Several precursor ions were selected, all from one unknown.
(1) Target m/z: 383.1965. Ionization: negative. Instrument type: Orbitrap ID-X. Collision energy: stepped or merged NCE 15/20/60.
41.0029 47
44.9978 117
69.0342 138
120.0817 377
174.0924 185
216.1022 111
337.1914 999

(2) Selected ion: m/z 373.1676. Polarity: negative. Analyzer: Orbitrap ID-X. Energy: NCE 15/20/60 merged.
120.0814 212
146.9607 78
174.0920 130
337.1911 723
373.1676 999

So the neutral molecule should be 338.1983 from 383.1965 as [M+HCOO]-; 338.1982 from 373.1676 as [M+Cl]-.
- Formula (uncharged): C21H26N2O2
- Major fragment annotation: from the [M+Cl]- precursor, 337.1911 C21H25N2O2-, 174.0920 C11H12NO-, 120.0814 C8H10N-
- Identify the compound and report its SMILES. C(CCC(=O)Nc1ccc(C)c(C)c1)C(=O)Nc1ccc(C)c(C)c1
- Any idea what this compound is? N,N'-bis(3,4-dimethylphenyl)pentanediamide
